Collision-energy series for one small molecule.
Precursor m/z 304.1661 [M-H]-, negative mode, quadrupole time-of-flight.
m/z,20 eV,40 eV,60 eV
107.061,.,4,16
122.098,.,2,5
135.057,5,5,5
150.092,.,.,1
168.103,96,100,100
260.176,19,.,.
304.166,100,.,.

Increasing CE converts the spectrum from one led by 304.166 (C16H22N3O3-) to one led by 168.103 (C9H14NO2-).
FRAGMENTS	260.176 C15H22N3O-, 168.103 C9H14NO2-, 107.061 C6H7N2-
FORMULA	C16H23N3O3
SMILES	Cc1cc(C)n(CC(=O)N2C(C(=O)O)CC3CCCCC32)n1
